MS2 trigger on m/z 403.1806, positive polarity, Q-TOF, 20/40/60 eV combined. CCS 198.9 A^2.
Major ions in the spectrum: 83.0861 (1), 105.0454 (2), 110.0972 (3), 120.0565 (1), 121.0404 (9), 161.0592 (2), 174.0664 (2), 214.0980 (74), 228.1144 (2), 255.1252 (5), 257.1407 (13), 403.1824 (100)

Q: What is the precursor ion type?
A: [M+H]+
Q: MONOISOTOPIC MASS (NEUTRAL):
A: 402.1726
Q: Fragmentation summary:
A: 257.1407 C14H17N4O+, 255.1252 C14H15N4O+, 214.0980 C12H12N3O+, 110.0972 C7H12N+
Q: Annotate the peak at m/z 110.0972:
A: C7H12N+
Q: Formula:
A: C20H26N4O3S
Q: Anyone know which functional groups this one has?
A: sulfonamide, pyridine, pyrrolidine
Q: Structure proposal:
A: O=S(=O)(CC1CCCC1)N1CC2CCCC2(c2nc(-c3cccnc3)no2)C1
